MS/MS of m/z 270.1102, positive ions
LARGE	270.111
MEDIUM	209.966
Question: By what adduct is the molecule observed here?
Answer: [M+Na]+
Question: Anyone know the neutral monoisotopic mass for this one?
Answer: 247.1208
Question: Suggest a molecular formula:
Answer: C14H17NO3
Question: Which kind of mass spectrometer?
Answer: Orbitrap ID-X
Question: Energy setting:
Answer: NCE 20
